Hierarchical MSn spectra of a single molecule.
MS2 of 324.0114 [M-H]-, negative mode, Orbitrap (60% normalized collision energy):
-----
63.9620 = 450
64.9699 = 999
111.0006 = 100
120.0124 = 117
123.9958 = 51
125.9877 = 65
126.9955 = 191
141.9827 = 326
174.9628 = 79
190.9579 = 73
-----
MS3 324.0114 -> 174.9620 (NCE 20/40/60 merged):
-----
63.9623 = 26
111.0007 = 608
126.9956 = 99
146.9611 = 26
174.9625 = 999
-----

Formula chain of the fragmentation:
C11H12ClFNO5S- -(C5H8FNO3)-> C6H4ClO2S-
Formula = C11H13ClFNO5S
Name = 5-chloro-3-[(3-fluoropropyl)sulfamoyl]-2-methoxybenzoic acid
Smiles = COc1c(C(=O)O)cc(Cl)cc1S(=O)(=O)NCCCF
